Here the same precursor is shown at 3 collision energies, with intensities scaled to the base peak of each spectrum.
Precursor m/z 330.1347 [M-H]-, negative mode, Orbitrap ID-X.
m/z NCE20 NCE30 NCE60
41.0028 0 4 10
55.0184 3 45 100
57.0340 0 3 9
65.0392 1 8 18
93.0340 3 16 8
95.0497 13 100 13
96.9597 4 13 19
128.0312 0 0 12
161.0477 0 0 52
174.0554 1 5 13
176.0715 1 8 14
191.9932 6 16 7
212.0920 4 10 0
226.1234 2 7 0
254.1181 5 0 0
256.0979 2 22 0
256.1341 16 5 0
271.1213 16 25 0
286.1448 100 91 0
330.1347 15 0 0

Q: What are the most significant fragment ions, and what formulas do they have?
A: 286.1448 C17H20NO3-; 271.1213 C16H17NO3-; 256.1341 C16H18NO2-; 256.0979 C15H14NO3-; 176.0715 C10H10NO2-; 174.0554 C10H8NO2-; 161.0477 C9H7NO2-; 95.0497 C6H7O-
Q: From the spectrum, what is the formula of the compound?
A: C18H21NO5
Q: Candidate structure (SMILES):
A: COc1cc2c(cc1OC)CN(C(C)c1ccc(C(=O)O)o1)CC2
